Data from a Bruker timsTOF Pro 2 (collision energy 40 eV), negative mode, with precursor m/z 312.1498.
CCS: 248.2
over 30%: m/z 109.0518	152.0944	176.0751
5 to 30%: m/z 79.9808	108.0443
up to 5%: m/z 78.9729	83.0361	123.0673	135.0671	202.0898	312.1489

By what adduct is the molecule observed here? [M-H]-
Deduce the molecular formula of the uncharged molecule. C13H23N5O2S
What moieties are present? sulfonamide, piperazine
2D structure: O=S(=O)(CC1CCCCC1)N1CCN(c2nc[nH]n2)CC1
